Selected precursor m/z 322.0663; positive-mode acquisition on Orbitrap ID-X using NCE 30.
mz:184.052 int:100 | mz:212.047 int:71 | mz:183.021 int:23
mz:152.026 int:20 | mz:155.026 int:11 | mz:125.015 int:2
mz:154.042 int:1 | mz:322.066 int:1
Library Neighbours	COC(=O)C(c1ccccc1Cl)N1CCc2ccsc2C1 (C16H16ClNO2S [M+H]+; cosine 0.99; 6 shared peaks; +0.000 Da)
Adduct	[M+H]+
Formula	C16H16ClNO2S
Precursor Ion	C16H17ClNO2S+
Class	Organic acids and derivatives > Carboxylic acids and derivatives > Amino acids, peptides, and analogues
Smiles	COC(=O)C(c1ccccc1Cl)N1CCc2sccc2C1
Name	clopidogrel
